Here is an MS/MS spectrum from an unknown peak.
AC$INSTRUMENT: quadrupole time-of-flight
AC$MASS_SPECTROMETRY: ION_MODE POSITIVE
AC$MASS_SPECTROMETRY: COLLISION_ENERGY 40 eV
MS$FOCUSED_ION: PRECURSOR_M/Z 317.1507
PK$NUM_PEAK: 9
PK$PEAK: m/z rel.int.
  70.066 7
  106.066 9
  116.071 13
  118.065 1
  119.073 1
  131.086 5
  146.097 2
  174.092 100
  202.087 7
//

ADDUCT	[M+H]+
FORMULA	C17H20N2O4
GROUPS	carboxylic acid, amide, lactam, benzene ring, pyrrolidine
SMILES	O=C(O)C1CCCN1C(=O)Cc1ccc(N2CCCC2=O)cc1
